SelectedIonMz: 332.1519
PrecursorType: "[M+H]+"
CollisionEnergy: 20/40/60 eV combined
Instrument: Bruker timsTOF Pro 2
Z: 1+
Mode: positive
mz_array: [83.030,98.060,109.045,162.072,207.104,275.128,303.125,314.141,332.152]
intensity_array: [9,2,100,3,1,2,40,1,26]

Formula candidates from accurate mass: C10H26ClN5O3S (+0.4 ppm), C16H18FN5O2 (+0.5 ppm), C16H27ClNO2P (-6.6 ppm); 42 CHNOPSFCl formulas within 10 ppm
What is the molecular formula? C16H18FN5O2
Structural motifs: amide, lactam, benzene ring, aryl fluoride
SMILES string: Cc1c(NC(=O)C2(C)CNC(=O)C2)nnn1Cc1ccccc1F
